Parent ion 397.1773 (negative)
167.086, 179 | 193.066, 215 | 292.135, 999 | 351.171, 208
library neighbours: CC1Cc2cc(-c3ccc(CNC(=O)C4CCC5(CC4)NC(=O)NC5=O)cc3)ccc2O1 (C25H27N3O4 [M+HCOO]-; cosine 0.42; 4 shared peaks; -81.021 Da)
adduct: [M+HCOO]-
neutral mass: 352.1787
formula: C21H24N2O3
smiles: NC(=O)CC1(O)CCCN(C(=O)Cc2ccc(-c3ccccc3)cc2)C1
instrument: Bruker timsTOF Pro 2
collision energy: 20/40/60 eV combined
ccs: 214.6
